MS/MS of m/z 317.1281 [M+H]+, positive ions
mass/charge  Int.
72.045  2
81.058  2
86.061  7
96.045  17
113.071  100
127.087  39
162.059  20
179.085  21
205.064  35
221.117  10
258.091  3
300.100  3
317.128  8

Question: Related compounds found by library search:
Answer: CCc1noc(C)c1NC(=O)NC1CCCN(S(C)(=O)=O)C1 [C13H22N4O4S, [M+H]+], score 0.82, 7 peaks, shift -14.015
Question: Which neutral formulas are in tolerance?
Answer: C10H14F2N8O2 (+0.1 ppm), C12H20N4O4S (+0.9 ppm), C13H16N8S (-3.3 ppm), C10H23ClFN4O2P (-7.3 ppm), C12H21ClN6S (-9.1 ppm); 54 CHNOPSFCl formulas within 10 ppm
Question: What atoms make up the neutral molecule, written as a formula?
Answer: C12H20N4O4S
Question: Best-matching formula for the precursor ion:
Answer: C12H21N4O4S+
Question: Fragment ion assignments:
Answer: 205.064 C7H13N2O3S+, 179.085 C6H15N2O2S+, 162.059 C6H12NO2S+, 127.087 C6H11N2O+, 113.071 C5H9N2O+
Question: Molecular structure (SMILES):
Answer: Cc1noc(C)c1NC(=O)NCC1CCCN1S(C)(=O)=O
Question: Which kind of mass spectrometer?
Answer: Bruker timsTOF Pro 2
Question: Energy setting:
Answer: 20 eV
Question: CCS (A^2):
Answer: 168.3
